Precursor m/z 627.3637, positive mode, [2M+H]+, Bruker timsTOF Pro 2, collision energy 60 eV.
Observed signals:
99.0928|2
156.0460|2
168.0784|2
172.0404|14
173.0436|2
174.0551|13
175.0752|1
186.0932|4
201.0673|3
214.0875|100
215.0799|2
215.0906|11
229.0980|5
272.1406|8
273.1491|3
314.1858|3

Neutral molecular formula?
C18H23N3O2
SMILES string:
CCCOc1nc2ccccc2cc1C(=O)N1CCCNCC1
